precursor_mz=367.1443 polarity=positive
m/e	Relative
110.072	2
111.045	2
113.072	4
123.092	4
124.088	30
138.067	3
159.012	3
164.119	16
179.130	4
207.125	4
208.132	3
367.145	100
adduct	[M+H]+
formula	C16H22N4O4S
precursor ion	C16H23N4O4S+
fragments	207.125 C10H15N4O+; 179.130 C9H15N4+; 164.119 C9H14N3+; 138.067 C6H8N3O+; 124.088 C6H10N3+; 123.092 C7H11N2+; 113.072 C5H9N2O+
smiles	Cc1cc(N2CCCC(NS(=O)(=O)c3cc(C)oc3C)C2=O)n(C)n1
instrument	Bruker timsTOF Pro 2
collision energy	20/40/60 eV combined
ccs	186.0
